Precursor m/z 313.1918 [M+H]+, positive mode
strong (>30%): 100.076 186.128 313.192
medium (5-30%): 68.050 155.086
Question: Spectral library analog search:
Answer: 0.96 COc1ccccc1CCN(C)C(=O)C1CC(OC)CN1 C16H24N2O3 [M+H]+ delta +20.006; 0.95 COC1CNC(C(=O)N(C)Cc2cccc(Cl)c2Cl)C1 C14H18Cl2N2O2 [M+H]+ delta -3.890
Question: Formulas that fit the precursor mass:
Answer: C16H25FN2O3 (-1.3 ppm), C19H24N2O2 (+2.4 ppm), C14H30FO4P (-6.6 ppm); 26 CHNOPSFCl formulas within 10 ppm
Question: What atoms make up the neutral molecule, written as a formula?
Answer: C19H24N2O2
Question: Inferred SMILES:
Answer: COC1CNC(C(=O)N(C)CCc2cccc3ccccc23)C1
Question: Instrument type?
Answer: Bruker timsTOF Pro 2
Question: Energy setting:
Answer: 20 eV
Question: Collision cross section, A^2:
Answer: 167.9
